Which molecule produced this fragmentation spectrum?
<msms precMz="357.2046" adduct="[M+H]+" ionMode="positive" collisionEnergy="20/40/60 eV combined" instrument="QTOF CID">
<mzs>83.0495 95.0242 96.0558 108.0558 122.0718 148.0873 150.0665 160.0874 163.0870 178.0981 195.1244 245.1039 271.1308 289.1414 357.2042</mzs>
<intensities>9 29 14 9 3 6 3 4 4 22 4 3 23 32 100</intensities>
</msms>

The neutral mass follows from [M+H]+ as 357.2046 - 1.0073 = 356.1973 Da.
Elemental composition C18H24N6O2 (+3.5 ppm, RDBE 10), picked from 48 formulas within 10 ppm.
Fragment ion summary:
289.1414 C13H17N6O2+, loss of C5H8
271.1308 C13H15N6O+, loss of C5H10O
178.0981 C9H12N3O+, loss of C9H13N3O
108.0558 C5H6N3+, loss of C13H19N3O2
96.0558 C4H6N3+, loss of C14H19N3O2
95.0242 C4H3N2O+, loss of C14H22N4O
83.0495 C5H7O+, loss of C13H18N6O
Give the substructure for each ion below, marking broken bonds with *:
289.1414 *n1nccc1C(=O)NC1CCOCC1Nc1ccncn1
108.0558 *C(*)Nc1ccncn1
96.0558 *Nc1ccncn1
95.0242 *C(=O)c1ccnn1*
We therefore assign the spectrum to O=C(NC1CCOCC1Nc1ccncn1)c1ccnn1C1CCCC1, a compound of formula C18H24N6O2.
